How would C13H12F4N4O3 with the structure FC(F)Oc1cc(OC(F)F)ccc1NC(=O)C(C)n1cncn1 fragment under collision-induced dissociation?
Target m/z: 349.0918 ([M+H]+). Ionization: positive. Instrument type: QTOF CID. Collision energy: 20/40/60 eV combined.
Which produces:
    70.0410  170 (C2H4N3+)
    116.0502  61
    134.0606  63
    136.0401  51
    136.0561  34
    144.0452  31
    154.0670  30
    162.0558  106
    164.0513  42
    186.0368  212
    212.0524  205
    232.0587  266
    237.0540  69
    252.0650  154 (C10H10F4NO2+)
    280.0598  77 (C11H10F4NO3+)
    349.0924  1000 (C13H13F4N4O3+)
